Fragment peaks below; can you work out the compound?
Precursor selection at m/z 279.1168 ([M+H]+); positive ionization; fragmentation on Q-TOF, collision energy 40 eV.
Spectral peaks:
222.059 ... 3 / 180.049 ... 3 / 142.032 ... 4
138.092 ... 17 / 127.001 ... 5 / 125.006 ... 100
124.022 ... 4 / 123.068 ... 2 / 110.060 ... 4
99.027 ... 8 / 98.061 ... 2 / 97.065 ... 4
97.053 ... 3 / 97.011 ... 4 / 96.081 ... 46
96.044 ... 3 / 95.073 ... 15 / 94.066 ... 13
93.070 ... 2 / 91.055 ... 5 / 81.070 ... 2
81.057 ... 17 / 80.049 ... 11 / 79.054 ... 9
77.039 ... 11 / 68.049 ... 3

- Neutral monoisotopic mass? 278.1089
- Parent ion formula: C14H19N2O2S+
- Top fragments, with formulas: 138.092 C8H12NO+, 125.006 C6H5OS+, 96.081 C6H10N+, 95.073 C6H9N+, 81.057 C5H7N+
- What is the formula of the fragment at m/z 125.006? C6H5OS+
- How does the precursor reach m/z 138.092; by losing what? C6H7NOS
- Formula: C14H18N2O2S
- double_bond_equivalents: 7
- Which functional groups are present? amide; thiophene
- Inferred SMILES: CCC(NC(=O)c1ccc(C)s1)c1c(C)noc1C
